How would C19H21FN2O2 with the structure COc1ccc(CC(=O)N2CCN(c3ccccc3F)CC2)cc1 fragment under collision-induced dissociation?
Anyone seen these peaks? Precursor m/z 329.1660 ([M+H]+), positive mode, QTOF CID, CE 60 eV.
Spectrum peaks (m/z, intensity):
77.0385:208[C6H5+] 78.0462:138[C6H6+] 91.0545:261[C7H7+] 106.0415:38[C7H6O+] 109.0455:24[C7H6F+] 117.0575:51[C8H7N+] 118.0655:58[C8H8N+] 121.0653:999[C8H9O+] 122.0406:22[C7H5FN+] 124.0562:29[C7H7FN+] 136.0561:35[C8H7FN+] 138.0718:436[C8H9FN+]
